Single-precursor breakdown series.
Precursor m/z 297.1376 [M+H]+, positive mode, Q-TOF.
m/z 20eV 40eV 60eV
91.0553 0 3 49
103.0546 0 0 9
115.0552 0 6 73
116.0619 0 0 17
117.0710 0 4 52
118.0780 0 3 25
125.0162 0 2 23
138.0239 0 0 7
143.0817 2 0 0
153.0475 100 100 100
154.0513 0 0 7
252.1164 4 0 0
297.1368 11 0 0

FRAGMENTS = 153.0475 C9H10Cl+, 125.0162 C7H6Cl+, 117.0710 C9H9+, 115.0552 C9H7+, 91.0553 C7H7+
FORMULA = C15H21ClN2O2
SMILES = COC1CC(C(N)=O)N(Cc2c(C)cc(Cl)cc2C)C1
